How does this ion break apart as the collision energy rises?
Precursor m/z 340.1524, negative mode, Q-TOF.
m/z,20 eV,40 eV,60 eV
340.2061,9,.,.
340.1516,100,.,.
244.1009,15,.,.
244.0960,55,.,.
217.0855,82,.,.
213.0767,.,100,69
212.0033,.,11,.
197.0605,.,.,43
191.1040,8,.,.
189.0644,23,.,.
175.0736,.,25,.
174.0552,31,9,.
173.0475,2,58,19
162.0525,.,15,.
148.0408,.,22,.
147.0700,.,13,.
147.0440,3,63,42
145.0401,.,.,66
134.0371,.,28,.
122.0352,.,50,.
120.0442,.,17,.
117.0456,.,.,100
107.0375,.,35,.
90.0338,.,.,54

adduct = [M-H]-
fragments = 217.0855 C9H9N6O-; 213.0767 C11H9N4O-; 175.0736 C7H7N6-; 148.0408 C8H6NO2-; 134.0371 C6H4N3O-; 122.0352 C5H4N3O-; 120.0442 C7H6NO-; 107.0375 C4H3N4-
formula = C16H19N7O2
smiles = COc1ccccc1NC(=O)c1c(C)n[nH]c1NCc1cnn(C)n1
